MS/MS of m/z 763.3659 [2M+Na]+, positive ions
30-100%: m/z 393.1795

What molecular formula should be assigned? C21H26N2O4
Instrument: Bruker timsTOF Pro 2
Which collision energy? 20/40/60 eV combined
Collision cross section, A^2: 267.3
